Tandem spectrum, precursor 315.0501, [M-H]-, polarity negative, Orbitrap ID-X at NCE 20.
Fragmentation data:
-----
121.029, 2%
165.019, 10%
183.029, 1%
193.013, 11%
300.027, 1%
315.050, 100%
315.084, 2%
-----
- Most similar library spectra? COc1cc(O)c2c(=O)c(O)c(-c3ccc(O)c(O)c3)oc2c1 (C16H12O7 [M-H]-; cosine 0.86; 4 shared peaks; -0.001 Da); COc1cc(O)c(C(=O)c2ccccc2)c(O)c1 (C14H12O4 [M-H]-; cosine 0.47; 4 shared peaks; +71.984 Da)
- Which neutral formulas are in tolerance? C16H12O7 (-2.9 ppm), C12H14ClFN4OS (+4.1 ppm), C18H6F2N4 (+4.2 ppm); 42 CHNOPSFCl formulas within 5 ppm
- Which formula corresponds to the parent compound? C16H12O7
- Which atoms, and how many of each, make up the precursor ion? C16H11O7-
- Assign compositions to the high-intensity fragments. 193.013 C9H5O5-; 165.019 C8H5O4-
- Which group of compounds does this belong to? Flavonoids
- Classification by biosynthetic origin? Shikimates and Phenylpropanoids / Flavonoids / Flavonols
- Assigned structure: COc1cc(O)cc2oc(-c3ccc(O)c(O)c3)c(O)c(=O)c12
- Proposed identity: Azaleatin
